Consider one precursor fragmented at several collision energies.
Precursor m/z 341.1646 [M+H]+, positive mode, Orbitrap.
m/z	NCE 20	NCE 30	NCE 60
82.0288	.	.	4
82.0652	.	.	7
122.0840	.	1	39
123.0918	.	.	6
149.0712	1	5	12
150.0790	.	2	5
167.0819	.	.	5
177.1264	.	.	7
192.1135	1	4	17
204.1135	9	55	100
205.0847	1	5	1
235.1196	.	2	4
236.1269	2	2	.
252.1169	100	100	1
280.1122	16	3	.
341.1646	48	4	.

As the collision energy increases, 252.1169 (C12H18N3OS+) gives way to 204.1135 (C11H14N3O+) as the dominant ion.
Q: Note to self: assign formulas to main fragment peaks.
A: 280.1122 C13H18N3O2S+; 252.1169 C12H18N3OS+; 204.1135 C11H14N3O+; 192.1135 C10H14N3O+; 149.0712 C8H9N2O+; 122.0840 C7H10N2+
Q: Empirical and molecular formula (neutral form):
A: C15H24N4O3S
Q: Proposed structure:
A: O=C(C(CCSC)NC(=O)c1cnc2n1CCCC2)N(C)OC
